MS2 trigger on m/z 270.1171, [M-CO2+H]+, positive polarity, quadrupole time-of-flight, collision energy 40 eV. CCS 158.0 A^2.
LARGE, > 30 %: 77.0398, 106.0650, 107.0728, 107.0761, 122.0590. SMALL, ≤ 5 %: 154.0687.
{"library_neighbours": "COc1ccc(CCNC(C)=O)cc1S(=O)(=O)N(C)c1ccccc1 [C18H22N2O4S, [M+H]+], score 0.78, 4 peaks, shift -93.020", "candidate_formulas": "C10H15F4N5S (+3.9 ppm), C14H19NO5S (+4.0 ppm), C16H16N3O2P (+5.2 ppm), C10H13ClFN9 (+9.6 ppm); 44 CHNOPSFCl formulas within 10 ppm", "formula": "C14H19NO5S", "smiles": "CN(c1ccc(C(=O)O)cc1)S(=O)(=O)CC1CCCCO1"}
